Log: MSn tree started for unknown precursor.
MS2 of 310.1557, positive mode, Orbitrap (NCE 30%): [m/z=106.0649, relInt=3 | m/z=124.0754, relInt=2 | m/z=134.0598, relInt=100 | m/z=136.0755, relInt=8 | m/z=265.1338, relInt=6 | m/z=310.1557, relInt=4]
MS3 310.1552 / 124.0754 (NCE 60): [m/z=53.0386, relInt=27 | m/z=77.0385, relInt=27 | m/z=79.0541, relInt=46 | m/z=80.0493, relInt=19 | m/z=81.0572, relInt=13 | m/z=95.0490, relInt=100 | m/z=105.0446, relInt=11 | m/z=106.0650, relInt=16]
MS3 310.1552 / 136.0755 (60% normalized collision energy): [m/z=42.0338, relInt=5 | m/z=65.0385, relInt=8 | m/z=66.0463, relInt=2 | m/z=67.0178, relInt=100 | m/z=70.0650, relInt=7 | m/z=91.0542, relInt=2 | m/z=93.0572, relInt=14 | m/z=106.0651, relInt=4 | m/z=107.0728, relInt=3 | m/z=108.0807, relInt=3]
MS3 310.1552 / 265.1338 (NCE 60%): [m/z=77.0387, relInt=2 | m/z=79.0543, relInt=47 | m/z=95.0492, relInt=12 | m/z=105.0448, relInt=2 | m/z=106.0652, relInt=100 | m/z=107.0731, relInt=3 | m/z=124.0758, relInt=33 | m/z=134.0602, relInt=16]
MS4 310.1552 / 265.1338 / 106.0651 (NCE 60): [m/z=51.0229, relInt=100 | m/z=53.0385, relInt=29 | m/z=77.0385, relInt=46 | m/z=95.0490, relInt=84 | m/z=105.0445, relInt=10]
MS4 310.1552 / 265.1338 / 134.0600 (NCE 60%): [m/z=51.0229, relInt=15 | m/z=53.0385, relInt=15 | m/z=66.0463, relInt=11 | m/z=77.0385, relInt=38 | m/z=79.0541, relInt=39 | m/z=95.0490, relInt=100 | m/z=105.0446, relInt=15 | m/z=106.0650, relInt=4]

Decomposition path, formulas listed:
C18H20N3O2+, minus C10H10N2O gives C8H10NO+
C18H20N3O2+, minus CH3NO gives C17H17N2O+, minus C10H9NO gives C7H8N+
C18H20N3O2+, minus CH3NO gives C17H17N2O+, minus C9H9N gives C8H8NO+
Q: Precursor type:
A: [M+H]+
Q: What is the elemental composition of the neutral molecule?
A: C18H19N3O2
Q: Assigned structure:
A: Cc1ccc(C(=O)N2Cc3ccccc3CC2C(N)=O)c(C)n1
